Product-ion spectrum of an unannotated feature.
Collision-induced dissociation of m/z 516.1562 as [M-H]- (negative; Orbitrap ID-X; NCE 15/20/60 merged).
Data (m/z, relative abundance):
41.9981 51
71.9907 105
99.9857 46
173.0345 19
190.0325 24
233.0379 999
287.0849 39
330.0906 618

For [M-H]- the neutral molecule weighs 516.1562 + 1.0073 = 517.1635.
Neutral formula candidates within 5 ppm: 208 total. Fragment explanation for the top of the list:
C22H33FN3O4PS2 +0.1 ppm, 100%
C15H29ClFN9O6S +0.1 ppm, 100%
C19H23F4N9O2S +0.6 ppm, 100%
C23H27N5O7S +0.7 ppm, 100%
Result: C23H27N5O7S (+0.7 ppm, RDBE 13). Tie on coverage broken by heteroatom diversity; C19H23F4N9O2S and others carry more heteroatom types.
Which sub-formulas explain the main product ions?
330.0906 C16H16N3O3S-, loss of C7H10N2O4
287.0849 C15H15N2O2S-, loss of C8H11N3O5
233.0379 C11H9N2O2S-, loss of C12H17N3O5
99.9857 C3H2NOS-, loss of C20H24N4O6
71.9907 C2H2NS-, loss of C21H24N4O7
41.9981 CNO-, loss of C22H26N4O6S; cyanate
Compound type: Organic acids and derivatives > Carboxylic acids and derivatives > Amino acids, peptides, and analogues
The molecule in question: piperacillin (C23H27N5O7S), SMILES O=C1C(=O)N(C(=O)NC(C(=O)NC2C(=O)N3C2SC(C)(C)C3C(=O)O)c2ccccc2)CCN1CC.
